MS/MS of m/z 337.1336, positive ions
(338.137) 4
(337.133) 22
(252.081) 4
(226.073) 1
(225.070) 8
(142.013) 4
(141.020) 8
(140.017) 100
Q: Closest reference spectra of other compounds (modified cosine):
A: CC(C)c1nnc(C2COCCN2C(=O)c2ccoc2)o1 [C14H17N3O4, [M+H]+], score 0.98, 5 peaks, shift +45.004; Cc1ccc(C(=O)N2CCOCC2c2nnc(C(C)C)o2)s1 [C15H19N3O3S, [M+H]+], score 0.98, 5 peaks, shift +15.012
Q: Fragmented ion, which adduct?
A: [M+H]+
Q: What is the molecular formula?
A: C15H20N4O3S
Q: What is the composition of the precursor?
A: C15H21N4O3S+
Q: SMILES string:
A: CCc1ncsc1C(=O)N1CCOCC1c1nnc(C(C)C)o1
Q: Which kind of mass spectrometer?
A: Bruker timsTOF Pro 2
Q: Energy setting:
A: 20 eV
Q: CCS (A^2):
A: 183.2
